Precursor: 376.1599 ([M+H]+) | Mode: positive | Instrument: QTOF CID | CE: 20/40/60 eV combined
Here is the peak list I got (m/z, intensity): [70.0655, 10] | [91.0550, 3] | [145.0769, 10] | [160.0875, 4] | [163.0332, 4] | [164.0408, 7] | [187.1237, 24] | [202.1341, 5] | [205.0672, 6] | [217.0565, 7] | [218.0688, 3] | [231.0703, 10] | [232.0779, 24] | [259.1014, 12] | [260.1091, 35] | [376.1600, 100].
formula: C21H21N5S
smiles: Cc1ccc(-n2c(SCc3cccc(C#N)c3)nnc2N2CCCC2)cc1
